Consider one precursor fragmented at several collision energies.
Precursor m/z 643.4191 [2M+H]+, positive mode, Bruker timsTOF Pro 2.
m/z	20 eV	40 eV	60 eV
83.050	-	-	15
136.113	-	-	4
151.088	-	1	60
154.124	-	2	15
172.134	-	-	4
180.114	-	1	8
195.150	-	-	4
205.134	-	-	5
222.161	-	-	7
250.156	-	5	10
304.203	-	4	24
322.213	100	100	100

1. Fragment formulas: 322.213 C17H28N3O3+; 304.203 C17H26N3O2+; 154.124 C9H16NO+; 151.088 C8H11N2O+; 83.050 C5H7O+
2. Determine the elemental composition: C17H27N3O3
3. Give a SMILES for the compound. CC1(C)CN(C(=O)c2cc(C(C)(C)C)n[nH]2)CC2(CCOC2)O1
